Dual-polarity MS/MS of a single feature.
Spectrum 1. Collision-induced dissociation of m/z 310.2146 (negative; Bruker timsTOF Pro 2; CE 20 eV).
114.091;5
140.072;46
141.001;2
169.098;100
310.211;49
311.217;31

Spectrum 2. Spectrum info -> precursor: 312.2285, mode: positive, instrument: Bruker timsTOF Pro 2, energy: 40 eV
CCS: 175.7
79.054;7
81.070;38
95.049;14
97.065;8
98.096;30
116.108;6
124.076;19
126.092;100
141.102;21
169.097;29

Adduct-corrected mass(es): 311.2219 from 310.2146 as [M-H]-, 311.2212 from 312.2285 as [M+H]+.
{"formula": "C16H29N3O3", "fragments": "from the [M+H]+ precursor, 169.097 C8H13N2O2+; 141.102 C7H13N2O+; 126.092 C7H12NO+; 98.096 C6H12N+; 81.070 C6H9+", "smiles": "C1(CO)(NC(=O)NCC2(C(=O)N(C)C)CCCC2)CCCC1", "name": "1-[({[1-(hydroxymethyl)cyclopentyl]carbamoyl}amino)methyl]-N,N-dimethylcyclopentane-1-carboxamide"}
